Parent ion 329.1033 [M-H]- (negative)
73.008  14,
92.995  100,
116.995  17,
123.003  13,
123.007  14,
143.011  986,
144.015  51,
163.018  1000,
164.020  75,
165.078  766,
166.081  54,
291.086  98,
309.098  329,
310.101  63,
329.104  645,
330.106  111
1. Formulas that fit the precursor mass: C14H14F4N4O (+0.6 ppm), C14H15ClN8 (-0.7 ppm), C11H15F5N4O2 (-2.8 ppm), C12H14N10S (-5.4 ppm); 71 CHNOPSFCl formulas within 10 ppm
2. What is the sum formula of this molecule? C14H14F4N4O
3. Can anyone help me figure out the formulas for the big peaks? 309.098 C14H12F3N4O-; 291.086 C14H10F3N4-; 165.078 C7H9N4O-; 163.018 C7H3F4-; 143.011 C7H2F3-
4. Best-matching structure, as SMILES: O=C(NCCCc1n[nH]c(C)n1)c1cccc(C(F)(F)F)c1F
5. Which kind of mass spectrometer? Bruker timsTOF Pro 2
6. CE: stepped 20/40/60 eV
7. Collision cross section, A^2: 170.1
